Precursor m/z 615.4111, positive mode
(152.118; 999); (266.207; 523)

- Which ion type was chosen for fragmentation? [2M+H]+
- What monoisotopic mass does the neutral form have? 307.2008
- Which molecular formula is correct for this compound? C15H25N5O2
- Double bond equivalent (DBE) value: 6
- Tentative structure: c1cn[nH]c1C1CCCN(C(=O)C(CCCC)NC(N)=O)C1
- Instrument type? Bruker timsTOF Pro 2
- Collision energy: 40 eV
- CCS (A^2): 236.5
